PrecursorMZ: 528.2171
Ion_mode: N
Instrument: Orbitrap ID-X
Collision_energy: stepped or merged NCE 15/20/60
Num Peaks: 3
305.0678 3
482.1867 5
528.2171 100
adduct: [M+Cl]-
candidate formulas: C19H42ClFN3O6P (-1.4 ppm), C24H37Cl2N7 (-2.1 ppm), C17H42Cl2N7O3P (+2.7 ppm), C26H39NO6S (-4.3 ppm); 87 CHNOPSFCl formulas within 5 ppm
formula: C26H39NO6S
class: Epothilones and analogues
smiles: C(C)(=Cc1csc(C)n1)C1CC2OC2CCCC(C)C(O)C(C)C(=O)C(C)(C)C(O)CC(=O)O1
name: Epothilone A
